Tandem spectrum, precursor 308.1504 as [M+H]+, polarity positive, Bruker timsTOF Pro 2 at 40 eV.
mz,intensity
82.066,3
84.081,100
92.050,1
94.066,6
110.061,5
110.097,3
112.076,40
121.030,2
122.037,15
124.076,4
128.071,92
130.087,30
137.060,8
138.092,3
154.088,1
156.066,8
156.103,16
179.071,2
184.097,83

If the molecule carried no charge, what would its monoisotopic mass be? 307.1420
Candidate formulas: C9H21N7O3S (+1.5 ppm), C9H19ClFN9 (-1.5 ppm), C16H21NO5 (+3.7 ppm), C16H22ClN3O (-6.6 ppm), C13H25NO5S (-7.2 ppm); 24 CHNOPSFCl formulas within 10 ppm
Empirical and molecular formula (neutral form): C16H21NO5
Please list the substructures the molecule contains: carboxylic acid; amide; methoxy; benzene ring; piperidine
Resolved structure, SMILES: COc1ccccc1OCCC(=O)N1CCCC(C(=O)O)C1
